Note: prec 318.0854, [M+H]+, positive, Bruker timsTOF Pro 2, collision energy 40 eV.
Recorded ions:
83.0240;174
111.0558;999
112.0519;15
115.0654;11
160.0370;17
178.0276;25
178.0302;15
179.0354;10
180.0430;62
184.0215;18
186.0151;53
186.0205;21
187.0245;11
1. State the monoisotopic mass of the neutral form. 317.0787
2. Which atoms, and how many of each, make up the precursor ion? C13H12F4N3O2+
3. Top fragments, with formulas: 180.0430 C7H6F4N+; 111.0558 C5H7N2O+; 83.0240 C3H3N2O+
4. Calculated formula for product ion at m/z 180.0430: C7H6F4N+
5. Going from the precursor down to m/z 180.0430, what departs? C6H6N2O2
6. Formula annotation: C13H11F4N3O2
7. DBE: 8
8. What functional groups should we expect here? amide, nitrile, benzene ring, trifluoromethyl, aryl fluoride
9. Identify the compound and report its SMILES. CN(CCC#N)C(=O)C(=O)Nc1cc(C(F)(F)F)ccc1F
